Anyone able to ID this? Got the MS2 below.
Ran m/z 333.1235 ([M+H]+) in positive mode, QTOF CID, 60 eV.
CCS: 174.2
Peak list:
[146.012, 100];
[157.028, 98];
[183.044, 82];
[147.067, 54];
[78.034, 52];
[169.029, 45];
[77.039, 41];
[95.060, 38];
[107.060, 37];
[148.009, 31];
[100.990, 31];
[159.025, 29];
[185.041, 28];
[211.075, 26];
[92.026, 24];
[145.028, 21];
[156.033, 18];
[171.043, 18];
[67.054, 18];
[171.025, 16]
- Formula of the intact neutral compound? C15H17ClN6O
- In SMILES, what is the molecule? Nc1ncnc(N2CCCC(C(=O)Nc3ccccn3)C2)c1Cl
- Library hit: 1-(6-amino-5-chloropyrimidin-4-yl)-N-(pyridin-2-yl)piperidine-3-carboxamide
